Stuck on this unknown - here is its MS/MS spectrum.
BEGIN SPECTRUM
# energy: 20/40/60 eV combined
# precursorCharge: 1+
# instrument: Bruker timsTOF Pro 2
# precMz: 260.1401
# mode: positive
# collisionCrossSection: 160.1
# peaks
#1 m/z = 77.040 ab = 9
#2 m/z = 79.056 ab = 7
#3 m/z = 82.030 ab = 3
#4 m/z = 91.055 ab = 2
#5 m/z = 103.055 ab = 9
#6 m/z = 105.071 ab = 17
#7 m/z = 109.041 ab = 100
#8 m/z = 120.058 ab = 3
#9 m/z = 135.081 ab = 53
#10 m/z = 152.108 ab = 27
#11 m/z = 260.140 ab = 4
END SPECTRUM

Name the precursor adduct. [M+H]+. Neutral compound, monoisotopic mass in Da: 259.1321. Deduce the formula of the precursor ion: C14H18N3O2+. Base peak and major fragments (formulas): 152.108 C9H14NO+, 135.081 C9H11O+, 109.041 C5H5N2O+. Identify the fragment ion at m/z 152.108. C9H14NO+. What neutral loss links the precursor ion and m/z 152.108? C5H4N2O. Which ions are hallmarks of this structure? 91.055 = benzyl/tropylium, 77.040 = phenyl. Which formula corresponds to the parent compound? C14H17N3O2. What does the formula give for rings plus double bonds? 8. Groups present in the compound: amide, methoxy, benzene ring, pyrazole. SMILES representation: COc1ccccc1CCNC(=O)c1cn[nH]c1C.
